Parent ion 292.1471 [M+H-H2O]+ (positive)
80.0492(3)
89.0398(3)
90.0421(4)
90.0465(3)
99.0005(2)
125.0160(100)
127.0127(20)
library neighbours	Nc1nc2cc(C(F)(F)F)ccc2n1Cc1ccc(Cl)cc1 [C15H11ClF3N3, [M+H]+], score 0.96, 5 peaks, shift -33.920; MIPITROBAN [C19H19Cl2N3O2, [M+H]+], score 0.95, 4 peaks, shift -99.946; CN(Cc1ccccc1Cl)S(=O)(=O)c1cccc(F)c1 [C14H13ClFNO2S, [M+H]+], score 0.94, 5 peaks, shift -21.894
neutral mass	309.1496
formula	C17H24ClNO2
fragments	125.0160 C7H6Cl+, 89.0398 C7H5+
diagnostic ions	125.0160 = chlorobenzyl
smiles	CC(Cc1cccc(Cl)c1)C(=O)NCC1(CCO)CCC1
instrument	Bruker timsTOF Pro 2
collision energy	60 eV
ccs	164.3
